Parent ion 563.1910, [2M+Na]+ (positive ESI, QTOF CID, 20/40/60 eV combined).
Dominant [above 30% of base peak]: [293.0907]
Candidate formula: C15H14N2O3. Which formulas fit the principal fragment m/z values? 293.0907 C15H14N2NaO3+.
